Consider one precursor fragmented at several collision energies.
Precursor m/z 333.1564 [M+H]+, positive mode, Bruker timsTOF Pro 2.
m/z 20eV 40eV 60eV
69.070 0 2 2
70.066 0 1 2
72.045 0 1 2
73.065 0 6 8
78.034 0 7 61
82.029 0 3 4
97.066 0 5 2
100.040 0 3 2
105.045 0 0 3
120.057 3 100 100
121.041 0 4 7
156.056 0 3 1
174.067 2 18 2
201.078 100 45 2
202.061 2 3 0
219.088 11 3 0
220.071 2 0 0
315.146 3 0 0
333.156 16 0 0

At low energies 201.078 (C10H9N4O+) dominates the spectrum; 120.057 (C6H6N3+) does so at high energies.
Predicted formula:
C16H20N4O4
Connectivity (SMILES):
c1(-c2ccccn2)noc(CCC(=O)NC(C)(CC)CC(=O)O)n1
